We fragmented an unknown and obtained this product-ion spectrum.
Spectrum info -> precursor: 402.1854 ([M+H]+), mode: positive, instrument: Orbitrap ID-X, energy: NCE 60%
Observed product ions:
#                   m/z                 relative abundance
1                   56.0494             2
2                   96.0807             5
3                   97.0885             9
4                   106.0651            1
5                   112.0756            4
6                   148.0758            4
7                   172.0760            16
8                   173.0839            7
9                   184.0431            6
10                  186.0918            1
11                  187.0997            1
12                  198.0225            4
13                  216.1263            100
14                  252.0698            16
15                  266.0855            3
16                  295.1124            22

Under [M+H]+, neutral M equals 402.1854 - 1.0073 = 401.1781 Da.
Elemental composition C21H27N3O3S (+2.0 ppm, RDBE 10), picked from 52 formulas within 5 ppm.
Fragment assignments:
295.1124 C14H19N2O3S+, loss of C7H9N
252.0698 C12H14NO3S+, loss of C9H14N2
216.1263 C13H16N2O+, loss of C8H12NO2S
172.0760 C11H10NO+, loss of C10H18N2O2S
97.0885 C6H11N+, loss of C15H17N2O3S
Fragment-to-structure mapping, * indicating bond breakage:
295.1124 *CN1CCC(C(=O)c2ccc(NS(C)(=O)=O)cc2)CC1
97.0885 *CN1CCC(*)CC1
Ontology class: Organooxygen compounds / Carbonyl compounds
Annotation: Cc1cccc(CCN2CCC(C(=O)c3ccc(NS(C)(=O)=O)cc3)CC2)n1, C21H27N3O3S
